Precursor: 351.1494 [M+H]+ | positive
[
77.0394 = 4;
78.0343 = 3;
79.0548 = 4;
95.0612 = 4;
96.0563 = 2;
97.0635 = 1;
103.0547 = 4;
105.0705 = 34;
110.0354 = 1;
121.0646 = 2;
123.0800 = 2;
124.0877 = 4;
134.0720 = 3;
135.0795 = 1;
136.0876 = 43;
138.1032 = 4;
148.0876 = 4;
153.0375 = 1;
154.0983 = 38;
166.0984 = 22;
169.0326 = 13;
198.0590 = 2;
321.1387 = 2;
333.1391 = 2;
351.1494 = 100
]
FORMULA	C16H22N4O3S
PRECURSOR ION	C16H23N4O3S+
DIAGNOSTIC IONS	77.0394 = phenyl
SMILES	Cc1nnc(C2OCCC2CNS(=O)(=O)c2ccc(C)c(C)c2)[nH]1
INSTRUMENT	Bruker timsTOF Pro 2
COLLISION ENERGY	20/40/60 eV combined
CCS	180.2
